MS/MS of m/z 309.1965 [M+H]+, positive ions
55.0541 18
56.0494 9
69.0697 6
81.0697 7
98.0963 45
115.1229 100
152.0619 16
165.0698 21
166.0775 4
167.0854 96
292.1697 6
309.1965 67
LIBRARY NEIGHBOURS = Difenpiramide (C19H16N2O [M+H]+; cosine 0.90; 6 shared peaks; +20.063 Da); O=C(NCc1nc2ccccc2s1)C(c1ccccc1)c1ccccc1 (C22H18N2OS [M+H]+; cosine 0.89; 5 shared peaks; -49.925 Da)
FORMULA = C20H24N2O
PRECURSOR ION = C20H25N2O+
SMILES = CC1CC(CN)CN1C(=O)Cc1ccc(-c2ccccc2)cc1
INSTRUMENT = Orbitrap ID-X, MSn scans merged into one pseudo-MS2
COLLISION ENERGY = NCE 20/30/40/60 merged
